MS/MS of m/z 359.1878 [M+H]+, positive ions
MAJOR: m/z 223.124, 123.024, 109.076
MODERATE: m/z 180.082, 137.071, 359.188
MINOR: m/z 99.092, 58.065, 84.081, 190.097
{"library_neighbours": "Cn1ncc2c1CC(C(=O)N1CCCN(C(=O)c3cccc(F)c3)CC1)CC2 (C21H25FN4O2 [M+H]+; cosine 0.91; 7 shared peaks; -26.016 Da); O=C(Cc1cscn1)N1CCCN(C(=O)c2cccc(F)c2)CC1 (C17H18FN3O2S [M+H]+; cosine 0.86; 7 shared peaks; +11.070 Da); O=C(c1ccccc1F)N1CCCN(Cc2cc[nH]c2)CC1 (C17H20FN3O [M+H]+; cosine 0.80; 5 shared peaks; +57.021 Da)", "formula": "C19H23FN4O2", "name": "2-(3,5-dimethyl-1H-pyrazol-4-yl)-1-[4-(4-fluorobenzoyl)-1,4-diazepan-1-yl]ethan-1-one", "smiles": "Cc1n[nH]c(C)c1CC(=O)N1CCCN(C(=O)c2ccc(F)cc2)CC1", "instrument": "Orbitrap ID-X", "collision_energy": "NCE 30%"}
